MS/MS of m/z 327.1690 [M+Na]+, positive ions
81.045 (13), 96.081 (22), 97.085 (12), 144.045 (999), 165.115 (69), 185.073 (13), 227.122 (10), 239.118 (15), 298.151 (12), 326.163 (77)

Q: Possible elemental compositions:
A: C17H24N2O3 (+3.6 ppm), C15H26F2N2S (+4.3 ppm), C12H22F2N6O (-8.3 ppm); 17 CHNOPSFCl formulas within 10 ppm
Q: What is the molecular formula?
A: C17H24N2O3
Q: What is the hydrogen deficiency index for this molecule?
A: 7
Q: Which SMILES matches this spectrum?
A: COCCN1CCCN(C(=O)C(C)c2ccccc2)CC1=O
Q: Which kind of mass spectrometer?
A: Bruker timsTOF Pro 2
Q: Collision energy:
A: 20 eV
Q: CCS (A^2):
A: 167.9
